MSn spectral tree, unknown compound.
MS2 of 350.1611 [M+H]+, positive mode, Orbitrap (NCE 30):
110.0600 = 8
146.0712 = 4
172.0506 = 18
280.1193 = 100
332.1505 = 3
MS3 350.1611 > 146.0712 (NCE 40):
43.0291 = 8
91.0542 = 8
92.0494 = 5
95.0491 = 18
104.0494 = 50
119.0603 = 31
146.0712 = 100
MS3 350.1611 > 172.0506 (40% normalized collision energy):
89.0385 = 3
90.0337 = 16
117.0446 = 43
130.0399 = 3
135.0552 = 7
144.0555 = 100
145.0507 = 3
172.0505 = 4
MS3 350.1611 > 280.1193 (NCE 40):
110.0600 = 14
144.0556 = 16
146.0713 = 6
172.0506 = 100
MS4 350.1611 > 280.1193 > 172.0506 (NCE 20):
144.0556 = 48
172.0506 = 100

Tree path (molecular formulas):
C19H20N5O2+ -(C11H12N2O2)-> C8H8N3+
C19H20N5O2+ -(C10H14N2O)-> C9H6N3O+
C19H20N5O2+ -(C4H6O)-> C15H14N5O+ -(C6H8N2)-> C9H6N3O+
1. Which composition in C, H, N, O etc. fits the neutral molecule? C19H19N5O2
2. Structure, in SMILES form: CC(C)C(=O)Nc1cccc(NC(=O)c2cccc(-c3ncn[nH]3)c2)c1
